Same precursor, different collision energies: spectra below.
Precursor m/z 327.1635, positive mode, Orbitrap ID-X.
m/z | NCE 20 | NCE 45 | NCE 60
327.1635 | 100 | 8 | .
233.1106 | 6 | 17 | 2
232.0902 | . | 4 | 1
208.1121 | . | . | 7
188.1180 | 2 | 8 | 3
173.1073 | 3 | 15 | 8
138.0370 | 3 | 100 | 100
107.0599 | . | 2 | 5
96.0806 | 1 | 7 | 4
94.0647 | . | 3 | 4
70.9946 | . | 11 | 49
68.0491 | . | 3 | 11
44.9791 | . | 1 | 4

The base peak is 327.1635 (C18H23N4S+) when the collision energy is low and 138.0370 (C7H8NS+) when it is high.
Adduct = [M+H]+
Fragments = 233.1106 C13H17N2S+, 173.1073 C11H13N2+, 138.0370 C7H8NS+, 68.0491 C4H6N+
Formula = C18H22N4S
Smiles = c1ccc(N2CC3CCN(Cc4csc(C5CC5)n4)C3C2)nc1
